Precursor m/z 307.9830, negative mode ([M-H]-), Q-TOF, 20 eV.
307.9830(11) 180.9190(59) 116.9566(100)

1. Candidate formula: C10H12ClNO4S2
2. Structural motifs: carboxylic acid, sulfonamide, pyrrolidine, thiophene, aryl chloride
3. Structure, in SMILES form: CC1CCC(C(=O)O)N1S(=O)(=O)c1sccc1Cl
4. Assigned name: rac-(2R,5R)-1-[(3-chlorothiophen-2-yl)sulfonyl]-5-methylpyrrolidine-2-carboxylic acid
